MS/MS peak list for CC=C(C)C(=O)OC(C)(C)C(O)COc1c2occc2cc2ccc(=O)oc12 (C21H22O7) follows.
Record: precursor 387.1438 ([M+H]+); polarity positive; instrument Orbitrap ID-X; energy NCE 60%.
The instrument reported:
S (>30%): 55.054,173.024
M (5-30%): 83.049,145.029,203.034,157.029,67.054,201.018
